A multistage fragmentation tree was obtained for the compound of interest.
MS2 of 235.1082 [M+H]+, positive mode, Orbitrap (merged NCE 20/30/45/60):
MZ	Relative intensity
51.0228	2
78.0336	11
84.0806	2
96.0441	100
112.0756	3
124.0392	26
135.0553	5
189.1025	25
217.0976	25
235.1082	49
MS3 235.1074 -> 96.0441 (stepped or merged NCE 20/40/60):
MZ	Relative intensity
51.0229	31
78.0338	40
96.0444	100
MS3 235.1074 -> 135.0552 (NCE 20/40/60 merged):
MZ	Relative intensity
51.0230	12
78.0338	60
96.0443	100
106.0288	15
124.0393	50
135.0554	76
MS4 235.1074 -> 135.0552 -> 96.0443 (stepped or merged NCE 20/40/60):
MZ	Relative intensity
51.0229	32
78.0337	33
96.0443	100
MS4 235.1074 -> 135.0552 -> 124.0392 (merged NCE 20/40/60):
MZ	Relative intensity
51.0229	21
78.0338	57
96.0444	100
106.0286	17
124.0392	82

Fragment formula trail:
C12H15N2O3+ -(C7H9NO2)-> C5H6NO+
C12H15N2O3+ -(C5H8O2)-> C7H7N2O+ -(C2HN)-> C5H6NO+
1. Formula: C12H14N2O3
2. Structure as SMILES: O=C(O)C1CCN(C(=O)c2ccccn2)CC1
